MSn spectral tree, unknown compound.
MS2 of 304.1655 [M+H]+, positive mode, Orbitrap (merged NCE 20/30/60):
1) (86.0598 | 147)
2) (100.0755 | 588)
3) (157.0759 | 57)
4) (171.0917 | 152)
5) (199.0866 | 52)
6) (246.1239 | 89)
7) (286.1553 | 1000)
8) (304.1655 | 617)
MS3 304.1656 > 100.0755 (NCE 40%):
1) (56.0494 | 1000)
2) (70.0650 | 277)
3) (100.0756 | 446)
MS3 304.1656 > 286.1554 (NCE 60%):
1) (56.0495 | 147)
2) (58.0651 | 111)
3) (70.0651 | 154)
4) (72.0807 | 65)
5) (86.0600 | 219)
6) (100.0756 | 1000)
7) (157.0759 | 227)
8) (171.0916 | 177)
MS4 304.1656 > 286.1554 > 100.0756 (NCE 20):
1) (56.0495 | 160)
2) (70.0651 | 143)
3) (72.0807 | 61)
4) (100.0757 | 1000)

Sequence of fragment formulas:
C16H22N3O3+ -(C11H12N2O2)-> C5H10NO+
C16H22N3O3+ -(H2O)-> C16H20N3O2+ -(C11H10N2O)-> C5H10NO+
Formula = C16H21N3O3
Smiles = CCC(O)c1nc2ccccc2n1CC(=O)N1CCOCC1
